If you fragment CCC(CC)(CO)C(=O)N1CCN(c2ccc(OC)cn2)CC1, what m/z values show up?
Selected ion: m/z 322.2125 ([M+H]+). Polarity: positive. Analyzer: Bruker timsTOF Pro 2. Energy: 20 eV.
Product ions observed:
  [83.086,3] "C6H11+"
  [101.097,7] "C6H13O+"
  [151.087,6] "C8H11N2O+"
  [194.130,100] "C10H16N3O+"
  [322.213,16] "C17H28N3O3+"
CCS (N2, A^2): 173.3
